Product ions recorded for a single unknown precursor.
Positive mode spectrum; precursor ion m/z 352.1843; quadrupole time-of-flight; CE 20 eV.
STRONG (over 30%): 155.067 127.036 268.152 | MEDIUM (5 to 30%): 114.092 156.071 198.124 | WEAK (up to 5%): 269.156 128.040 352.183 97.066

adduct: [M+H]+
neutral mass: 351.1758
precursor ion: C18H24F2N3O2+
fragments: 268.152 C15H20F2NO+, 198.124 C9H16N3O2+, 155.067 C9H9F2+, 127.036 C7H5F2+, 114.092 C6H12NO+
formula: C18H23F2N3O2
rdbe: 8
groups: secondary amine, benzene ring, aryl fluoride
smiles: CCC(NC(c1nc(C)no1)C1CCOCC1)c1ccc(F)cc1F
